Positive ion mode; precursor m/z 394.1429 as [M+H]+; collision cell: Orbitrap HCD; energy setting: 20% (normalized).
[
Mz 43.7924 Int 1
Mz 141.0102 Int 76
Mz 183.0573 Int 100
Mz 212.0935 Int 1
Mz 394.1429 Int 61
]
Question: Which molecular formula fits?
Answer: C21H20ClN5O
Question: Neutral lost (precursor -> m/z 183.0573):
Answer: C11H9N5
Question: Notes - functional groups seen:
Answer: benzene ring; pyrimidine; aryl chloride
Question: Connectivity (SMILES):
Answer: CC(C)Oc1cc(Cl)ccc1CNc1cc(-c2ccccc2)nc2ncnn12
